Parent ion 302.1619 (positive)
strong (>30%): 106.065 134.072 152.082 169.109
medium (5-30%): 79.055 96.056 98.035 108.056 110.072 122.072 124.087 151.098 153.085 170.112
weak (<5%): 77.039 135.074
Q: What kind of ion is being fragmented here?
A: [M+H]+
Q: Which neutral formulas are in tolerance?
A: C15H19N5O2 (+2.5 ppm), C13H24N3O3P (-3.0 ppm), C14H24ClN3O2 (-3.6 ppm), C12H23N5O2S (-8.7 ppm); 22 CHNOPSFCl formulas within 10 ppm
Q: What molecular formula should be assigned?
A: C15H19N5O2
Q: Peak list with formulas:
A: 169.109 C7H13N4O+; 152.082 C7H10N3O+; 134.072 C7H8N3+
Q: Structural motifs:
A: amide
Q: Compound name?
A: 3-cyclopropyl-N-{[(2R,5S)-5-(1H-1,2,4-triazol-5-yl)oxolan-2-yl]methyl}-1H-pyrrole-2-carboxamide
Q: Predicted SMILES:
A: [nH]1ncnc1C1CCC(CNC(=O)c2[nH]ccc2C2CC2)O1
Q: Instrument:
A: Bruker timsTOF Pro 2
Q: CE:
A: 40 eV
Q: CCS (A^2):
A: 172.1
